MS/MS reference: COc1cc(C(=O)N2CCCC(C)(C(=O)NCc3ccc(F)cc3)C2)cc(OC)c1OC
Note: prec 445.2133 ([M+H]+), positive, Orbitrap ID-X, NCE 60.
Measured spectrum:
# intermediate (5-30%)
79.0538 [C6H7+] 109.0444 [C7H6F+] 109.0644 [C7H9O+] 124.0518 [C7H8O2+] 139.0753 [C8H11O2+] 152.0465 [C8H8O3+] 167.0702 [C9H11O3+]
# dominant (above 30% of base peak)
195.0652 [C10H11O4+]
